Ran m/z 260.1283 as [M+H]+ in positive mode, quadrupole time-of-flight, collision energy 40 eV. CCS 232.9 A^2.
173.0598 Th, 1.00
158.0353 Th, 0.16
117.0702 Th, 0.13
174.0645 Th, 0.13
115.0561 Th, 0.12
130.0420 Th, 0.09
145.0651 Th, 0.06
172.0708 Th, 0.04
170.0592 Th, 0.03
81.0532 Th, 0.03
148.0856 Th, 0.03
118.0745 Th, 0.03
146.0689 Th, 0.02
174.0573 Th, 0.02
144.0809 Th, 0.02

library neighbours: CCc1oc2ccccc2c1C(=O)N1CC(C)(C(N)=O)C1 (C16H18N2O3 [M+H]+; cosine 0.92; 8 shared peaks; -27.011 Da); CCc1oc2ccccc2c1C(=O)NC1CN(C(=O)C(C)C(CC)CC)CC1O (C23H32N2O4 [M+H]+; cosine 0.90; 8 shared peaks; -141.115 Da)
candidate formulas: C15H17NO3 (+0.7 ppm), C8H17N7OS (-2.0 ppm), C13H14FN5 (-8.9 ppm); 13 CHNOPSFCl formulas within 10 ppm
formula: C15H17NO3
smiles: CCc1oc2ccccc2c1C(=O)NC1CCOC1
